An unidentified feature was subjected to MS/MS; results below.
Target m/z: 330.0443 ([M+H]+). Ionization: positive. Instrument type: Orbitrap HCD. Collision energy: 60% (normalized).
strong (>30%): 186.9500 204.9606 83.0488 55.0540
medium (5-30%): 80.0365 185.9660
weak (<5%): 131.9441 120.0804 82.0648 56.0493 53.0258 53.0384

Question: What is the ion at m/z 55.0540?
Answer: C4H7+
Question: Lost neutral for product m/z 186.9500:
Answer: C7H13NO2
Question: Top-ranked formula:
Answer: C12H16BrN3O3
Question: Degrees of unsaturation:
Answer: 6
Question: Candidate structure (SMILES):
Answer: Cn1cc(Br)c(C(=O)N2CCOC3(CCOC3)C2)n1
